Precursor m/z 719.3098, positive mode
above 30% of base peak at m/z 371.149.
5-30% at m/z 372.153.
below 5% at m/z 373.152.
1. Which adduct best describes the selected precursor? [2M+Na]+
2. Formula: C17H21FN4O3
3. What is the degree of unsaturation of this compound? 9
4. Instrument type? Bruker timsTOF Pro 2
5. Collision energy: 40 eV
6. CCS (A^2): 270.8
